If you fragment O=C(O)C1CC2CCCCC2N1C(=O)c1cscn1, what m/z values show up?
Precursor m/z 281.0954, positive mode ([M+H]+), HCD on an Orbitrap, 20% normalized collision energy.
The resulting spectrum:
pk 107.0856 5 "C8H11+" / pk 129.0117 24 "C4H5N2OS+" / pk 129.9959 2 / pk 135.0805 3 "C9H11O+" / pk 155.0275 5 "C6H7N2OS+" / pk 235.0901 100 "C12H15N2OS+" / pk 281.0958 31 "C13H17N2O3S+"
